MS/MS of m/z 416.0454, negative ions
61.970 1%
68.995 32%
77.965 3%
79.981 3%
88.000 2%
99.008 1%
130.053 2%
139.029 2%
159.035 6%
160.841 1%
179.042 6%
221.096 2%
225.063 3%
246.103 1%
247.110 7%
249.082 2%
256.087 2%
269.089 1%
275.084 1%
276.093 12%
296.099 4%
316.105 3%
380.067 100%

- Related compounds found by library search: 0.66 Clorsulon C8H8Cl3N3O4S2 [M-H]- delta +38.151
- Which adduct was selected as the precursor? [M+Cl]-
- Molecular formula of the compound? C17H14F3N3O2S
- NEUTRAL_LOSSES: ClH (hydrogen chloride) to 380.067
- What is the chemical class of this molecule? Azoles / Pyrazoles
- Substructure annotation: sulfonamide; benzene ring; pyrazole; trifluoromethyl
- Resolved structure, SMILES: Cc1ccc(-c2cc(C(F)(F)F)nn2-c2ccc(S(N)(=O)=O)cc2)cc1
- State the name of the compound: celecoxib
- Which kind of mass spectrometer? Orbitrap ID-X
- Collision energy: stepped or merged NCE 15/20/60
